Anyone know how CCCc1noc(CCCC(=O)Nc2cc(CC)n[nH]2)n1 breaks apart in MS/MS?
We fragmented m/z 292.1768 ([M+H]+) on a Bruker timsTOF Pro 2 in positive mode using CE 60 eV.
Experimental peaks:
strong (>30%): 84.0556 [C3H6N3+] 85.0760 [C4H9N2+] 112.0872 [C5H10N3+] 148.0873 [C8H10N3+]
medium (5-30%): 69.0083 [C2HN2O+] 97.0635 110.0347 [C4H4N3O+] 122.0719 [C6H8N3+]
CCS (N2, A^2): 171.8
